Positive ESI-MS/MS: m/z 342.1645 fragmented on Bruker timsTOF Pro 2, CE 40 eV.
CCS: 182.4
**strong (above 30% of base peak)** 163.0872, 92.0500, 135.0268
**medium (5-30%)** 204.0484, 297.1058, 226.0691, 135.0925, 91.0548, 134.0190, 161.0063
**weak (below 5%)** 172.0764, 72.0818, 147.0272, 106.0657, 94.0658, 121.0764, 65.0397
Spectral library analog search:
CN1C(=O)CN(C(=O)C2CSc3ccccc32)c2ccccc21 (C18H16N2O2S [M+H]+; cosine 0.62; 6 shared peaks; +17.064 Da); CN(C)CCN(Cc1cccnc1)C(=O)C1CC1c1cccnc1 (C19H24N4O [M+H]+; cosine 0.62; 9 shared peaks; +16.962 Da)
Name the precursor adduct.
[M+H]+
What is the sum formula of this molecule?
C19H23N3OS
Label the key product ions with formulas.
297.1058 C17H17N2OS+, 204.0484 C11H10NOS+, 163.0872 C9H11N2O+, 135.0925 C8H11N2+, 135.0268 C8H7S+, 134.0190 C8H6S+, 92.0500 C6H6N+, 91.0548 C7H7+
Degrees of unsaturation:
10
SMILES:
c1(CN(CCN(C)C)C(=O)C2CSc3ccccc32)ccncc1
